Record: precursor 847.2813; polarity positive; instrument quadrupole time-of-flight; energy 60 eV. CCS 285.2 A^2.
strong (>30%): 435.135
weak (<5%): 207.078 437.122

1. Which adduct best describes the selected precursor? [2M+Na]+
2. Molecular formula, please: C22H24N2O4S
3. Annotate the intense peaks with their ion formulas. 435.135 C22H24N2NaO4S+
4. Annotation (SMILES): CS(=O)(=O)N1CCC(C(=O)NC(c2ccccc2)c2cc3ccccc3o2)CC1
